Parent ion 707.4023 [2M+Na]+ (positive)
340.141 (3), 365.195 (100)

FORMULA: C19H26N4O2
INSTRUMENT: Bruker timsTOF Pro 2
COLLISION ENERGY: 20 eV
CCS: 259.3
